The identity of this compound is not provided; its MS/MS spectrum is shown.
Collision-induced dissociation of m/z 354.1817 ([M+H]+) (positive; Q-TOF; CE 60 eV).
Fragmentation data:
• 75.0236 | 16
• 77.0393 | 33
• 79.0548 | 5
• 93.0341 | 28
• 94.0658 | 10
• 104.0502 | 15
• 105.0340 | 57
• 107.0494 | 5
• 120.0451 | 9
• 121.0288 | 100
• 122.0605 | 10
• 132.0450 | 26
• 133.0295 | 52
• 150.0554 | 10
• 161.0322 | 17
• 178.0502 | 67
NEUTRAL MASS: 353.1739
PRECURSOR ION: C20H24N3O3+
FORMULA: C20H23N3O3
GROUPS: amide; aniline nitrogen; benzene ring
SMILES: CC(CNC(=O)c1cccc(OCC(N)=O)c1)N1CCc2ccccc21
